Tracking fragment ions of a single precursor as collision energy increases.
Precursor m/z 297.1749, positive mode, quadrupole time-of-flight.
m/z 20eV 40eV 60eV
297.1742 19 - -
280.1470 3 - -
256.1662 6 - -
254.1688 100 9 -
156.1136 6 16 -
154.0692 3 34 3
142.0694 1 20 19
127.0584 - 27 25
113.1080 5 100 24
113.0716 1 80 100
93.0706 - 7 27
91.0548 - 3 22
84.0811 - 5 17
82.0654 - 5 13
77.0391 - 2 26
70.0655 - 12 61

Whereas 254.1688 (C13H24N3S+) is the most intense fragment under gentle conditions, 113.0716 (C5H9N2O+) prevails under harsh ones.
Ion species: [M+H]+
Elemental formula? C14H24N4OS
Name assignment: 4-[(5-tert-butyl-1,3-thiazol-2-yl)methyl]-1,4-diazepane-1-carboxamide
Compound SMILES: CC(C)(C)c1cnc(CN2CCCN(C(N)=O)CC2)s1
